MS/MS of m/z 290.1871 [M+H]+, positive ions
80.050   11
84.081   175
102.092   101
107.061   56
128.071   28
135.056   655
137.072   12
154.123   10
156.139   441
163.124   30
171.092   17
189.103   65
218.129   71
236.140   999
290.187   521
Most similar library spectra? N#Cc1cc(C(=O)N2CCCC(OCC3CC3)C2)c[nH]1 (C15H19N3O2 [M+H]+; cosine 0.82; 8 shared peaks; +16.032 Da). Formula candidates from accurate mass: C16H23N3O2 (+2.8 ppm), C14H28NO3P (-3.0 ppm), C11H24ClN7 (+5.7 ppm), C9H20FN9O (+8.1 ppm), C11H21F2N7 (-9.8 ppm); 10 CHNOPSFCl formulas within 10 ppm. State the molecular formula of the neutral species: C16H23N3O2. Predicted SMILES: O=C(c1c[nH]nc1C1CC1)N1CCCC(OCC2CC2)C1. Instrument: Bruker timsTOF Pro 2. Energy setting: 20 eV.
